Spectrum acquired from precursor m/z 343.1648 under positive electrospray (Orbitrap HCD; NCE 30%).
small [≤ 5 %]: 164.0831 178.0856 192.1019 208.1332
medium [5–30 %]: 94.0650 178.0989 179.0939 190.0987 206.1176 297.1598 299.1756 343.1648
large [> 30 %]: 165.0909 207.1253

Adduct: [M+H]+
Neutral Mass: 342.1580
Formula: C19H22N2O4
Precursor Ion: C19H23N2O4+
Fragments: 207.1253 C12H17NO2+, 179.0939 C10H13NO2+, 165.0909 C10H13O2+
Smiles: COc1cc2c(cc1OC)CCN(C(C(=O)O)c1cccnc1)CC2
Name: 2-(7,8-dimethoxy-2,3,4,5-tetrahydro-1H-3-benzazepin-3-yl)-2-(pyridin-3-yl)acetic acid
